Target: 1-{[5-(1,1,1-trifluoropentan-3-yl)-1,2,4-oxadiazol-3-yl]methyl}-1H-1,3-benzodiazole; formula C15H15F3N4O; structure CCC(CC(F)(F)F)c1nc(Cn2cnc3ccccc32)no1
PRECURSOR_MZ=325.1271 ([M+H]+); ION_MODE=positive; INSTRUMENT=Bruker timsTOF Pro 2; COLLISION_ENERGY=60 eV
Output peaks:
m/z,int,ion
155.0310,1.00,
118.0529,0.66,C7H6N2+
131.0609,0.64,C8H7N2+
127.0360,0.63,
119.0604,0.37,C7H7N2+
227.0935,0.24,C12H11N4O+
158.0720,0.21,
174.0669,0.15,
104.0496,0.08,
101.0201,0.08,
85.0450,0.07,C5H6F+
107.0294,0.06,
77.0390,0.06,C6H5+
91.0421,0.06,
146.0717,0.05,
77.0202,0.05,C3H3F2+
CCS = 170.7
